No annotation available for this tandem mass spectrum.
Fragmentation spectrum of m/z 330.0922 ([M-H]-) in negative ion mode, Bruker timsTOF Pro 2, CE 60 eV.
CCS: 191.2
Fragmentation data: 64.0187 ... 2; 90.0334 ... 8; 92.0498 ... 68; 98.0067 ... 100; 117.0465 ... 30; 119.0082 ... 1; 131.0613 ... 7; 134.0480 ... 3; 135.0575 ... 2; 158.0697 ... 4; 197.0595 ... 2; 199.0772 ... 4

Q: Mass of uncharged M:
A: 331.0991
Q: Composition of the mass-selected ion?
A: C16H16N3O3S-
Q: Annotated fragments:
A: 117.0465 C7H5N2-; 98.0067 C4H4NS-; 92.0498 C6H6N-; 90.0334 C6H4N-
Q: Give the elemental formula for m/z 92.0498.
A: C6H6N-
Q: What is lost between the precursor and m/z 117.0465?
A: C9H11NO3S
Q: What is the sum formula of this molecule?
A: C16H17N3O3S
Q: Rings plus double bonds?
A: 10
Q: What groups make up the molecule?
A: carboxylic acid, amide, pyridine, thiazole
Q: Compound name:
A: 6-{[cyclopropyl(5-methyl-1,3-thiazol-2-yl)methyl]carbamoyl}-2-methylpyridine-3-carboxylic acid
Q: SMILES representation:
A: Cc1cnc(C(NC(=O)c2ccc(C(=O)O)c(C)n2)C2CC2)s1
